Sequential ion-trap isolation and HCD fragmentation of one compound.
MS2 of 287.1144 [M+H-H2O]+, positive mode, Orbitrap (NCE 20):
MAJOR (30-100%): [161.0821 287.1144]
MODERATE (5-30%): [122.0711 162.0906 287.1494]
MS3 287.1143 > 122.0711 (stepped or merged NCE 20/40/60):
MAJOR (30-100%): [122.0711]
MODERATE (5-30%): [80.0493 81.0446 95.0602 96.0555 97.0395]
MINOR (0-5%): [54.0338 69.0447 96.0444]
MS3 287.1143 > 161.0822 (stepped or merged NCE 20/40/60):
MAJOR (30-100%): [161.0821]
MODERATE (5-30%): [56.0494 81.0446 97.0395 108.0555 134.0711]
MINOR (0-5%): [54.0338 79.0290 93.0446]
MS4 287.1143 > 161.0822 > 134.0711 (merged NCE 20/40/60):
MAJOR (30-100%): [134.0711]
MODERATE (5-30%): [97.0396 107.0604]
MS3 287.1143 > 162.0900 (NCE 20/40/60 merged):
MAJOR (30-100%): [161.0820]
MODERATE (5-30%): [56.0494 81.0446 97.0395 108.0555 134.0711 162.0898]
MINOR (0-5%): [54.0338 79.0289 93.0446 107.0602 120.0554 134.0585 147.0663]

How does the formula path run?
C14H15N4O3+ -(C8H7NO3)-> C6H8N3+
C14H15N4O3+ -(C6H6O3)-> C8H9N4+ -(CHN)-> C7H8N3+
C14H15N4O3+ -(C6H5O3)-> C8H10N4+
Question: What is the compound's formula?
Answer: C14H16N4O4
Question: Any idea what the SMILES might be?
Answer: Cc1cc(=O)c(OCC(=O)NCCNc2ncccn2)co1
